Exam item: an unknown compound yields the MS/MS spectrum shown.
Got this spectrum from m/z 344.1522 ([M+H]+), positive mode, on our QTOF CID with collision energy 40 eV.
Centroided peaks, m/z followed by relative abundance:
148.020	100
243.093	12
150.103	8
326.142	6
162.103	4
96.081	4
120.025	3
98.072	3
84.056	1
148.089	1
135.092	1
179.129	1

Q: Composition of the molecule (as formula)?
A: C17H18FN5O2
Q: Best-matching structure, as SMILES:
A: Cn1cnnc1CC1(O)CCCN(C(=O)c2ccc(F)c(C#N)c2)C1
